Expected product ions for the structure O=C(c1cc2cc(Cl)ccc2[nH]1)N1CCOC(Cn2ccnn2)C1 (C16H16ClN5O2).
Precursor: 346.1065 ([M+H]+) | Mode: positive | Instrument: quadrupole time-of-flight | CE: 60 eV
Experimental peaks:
MZ                 relative abundance
123.0000           1000
150.0109           504
178.0059           297
164.0265           28
Ion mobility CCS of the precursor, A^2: 184.2
